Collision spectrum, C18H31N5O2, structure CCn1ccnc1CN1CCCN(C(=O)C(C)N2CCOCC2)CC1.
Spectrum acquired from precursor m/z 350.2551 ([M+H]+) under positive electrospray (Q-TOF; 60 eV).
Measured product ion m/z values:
abundant [>30%]: m/z 114.0918 [C6H12NO+]
less abundant [5-30%]: m/z 70.0652 [C4H8N+] 81.0448 [C4H5N2+] 84.0809 [C5H10N+] 109.0764 [C6H9N2+] 112.0762 [C6H10NO+]
Collision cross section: 182.5
